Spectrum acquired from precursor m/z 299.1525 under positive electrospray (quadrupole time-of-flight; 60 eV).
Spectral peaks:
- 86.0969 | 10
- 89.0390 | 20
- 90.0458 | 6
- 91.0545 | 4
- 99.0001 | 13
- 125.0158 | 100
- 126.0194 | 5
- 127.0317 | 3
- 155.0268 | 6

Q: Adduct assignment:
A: [M+H]+
Q: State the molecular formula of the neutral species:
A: C15H23ClN2O2
Q: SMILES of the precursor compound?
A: COc1ccc(Cl)cc1CN(C)C(=O)C(N)C(C)(C)C
